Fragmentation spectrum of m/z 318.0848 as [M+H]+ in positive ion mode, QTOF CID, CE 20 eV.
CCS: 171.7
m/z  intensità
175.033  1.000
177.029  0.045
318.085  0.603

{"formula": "C14H15N5S2", "rdbe": "10", "smiles": "CC(C)c1nnc(NCc2csc(-c3ccccn3)n2)s1", "name": "5-(propan-2-yl)-N-{[2-(pyridin-2-yl)-1,3-thiazol-4-yl]methyl}-1,3,4-thiadiazol-2-amine"}
